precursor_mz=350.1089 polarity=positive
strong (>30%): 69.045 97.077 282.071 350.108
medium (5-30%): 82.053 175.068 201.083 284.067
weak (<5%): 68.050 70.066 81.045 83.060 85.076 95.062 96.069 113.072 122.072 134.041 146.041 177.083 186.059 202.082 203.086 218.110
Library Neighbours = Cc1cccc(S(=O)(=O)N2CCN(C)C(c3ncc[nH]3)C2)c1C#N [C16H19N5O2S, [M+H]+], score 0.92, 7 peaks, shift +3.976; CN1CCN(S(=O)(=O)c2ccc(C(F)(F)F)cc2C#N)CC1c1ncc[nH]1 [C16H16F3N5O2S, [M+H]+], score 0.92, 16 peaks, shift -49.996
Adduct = [M+H]+
Neutral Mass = 349.1009
Candidate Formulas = C15H16FN5O2S (+2.1 ppm), C11H21F2NO7S (+2.7 ppm), C13H24N3O2PS2 (-9.0 ppm); 86 CHNOPSFCl formulas within 10 ppm
Formula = C15H16FN5O2S
Fragments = 282.071 C12H13FN3O2S+; 97.077 C5H9N2+; 69.045 C3H5N2+
Smiles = CN1CCN(S(=O)(=O)c2ccc(F)cc2C#N)CC1c1ncc[nH]1
Name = 5-fluoro-2-{[3-(1H-imidazol-2-yl)-4-methylpiperazin-1-yl]sulfonyl}benzonitrile
Instrument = Bruker timsTOF Pro 2
Collision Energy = stepped 20/40/60 eV
Ccs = 172.7
